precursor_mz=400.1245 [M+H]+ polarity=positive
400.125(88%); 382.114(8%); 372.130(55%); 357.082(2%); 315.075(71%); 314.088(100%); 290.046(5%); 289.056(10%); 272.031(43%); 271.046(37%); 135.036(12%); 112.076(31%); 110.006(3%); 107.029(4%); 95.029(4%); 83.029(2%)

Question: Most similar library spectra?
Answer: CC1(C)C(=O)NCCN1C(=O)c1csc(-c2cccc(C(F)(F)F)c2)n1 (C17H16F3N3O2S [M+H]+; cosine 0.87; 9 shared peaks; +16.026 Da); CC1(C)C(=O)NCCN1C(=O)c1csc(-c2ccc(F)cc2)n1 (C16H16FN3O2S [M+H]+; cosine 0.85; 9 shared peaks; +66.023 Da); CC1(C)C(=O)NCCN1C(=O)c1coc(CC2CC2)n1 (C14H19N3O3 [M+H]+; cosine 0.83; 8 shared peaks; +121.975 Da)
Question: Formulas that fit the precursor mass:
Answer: C17H12F3N9 (+1.1 ppm), C19H18FN5O2S (+1.8 ppm), C11H22FN7O4S2 (+3.4 ppm), C12H22ClN5O8 (+3.8 ppm), C16H22N3O7P (-5.8 ppm); 155 CHNOPSFCl formulas within 10 ppm
Question: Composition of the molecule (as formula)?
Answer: C19H18FN5O2S
Question: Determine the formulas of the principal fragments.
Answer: 372.130 C18H19FN5OS+, 315.075 C15H12FN4OS+, 314.088 C15H13FN5S+
Question: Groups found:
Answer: amide, lactam, benzene ring, piperazine, thiophene, aryl fluoride
Question: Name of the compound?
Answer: 4-[1-(4-fluorophenyl)-5-(thiophen-2-yl)-1H-1,2,4-triazole-3-carbonyl]-3,3-dimethylpiperazin-2-one
Question: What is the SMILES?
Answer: CC1(C)C(=O)NCCN1C(=O)c1nc(-c2cccs2)n(-c2ccc(F)cc2)n1
Question: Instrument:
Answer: Bruker timsTOF Pro 2
Question: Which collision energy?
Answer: 20/40/60 eV combined
Question: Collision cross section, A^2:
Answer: 198.0
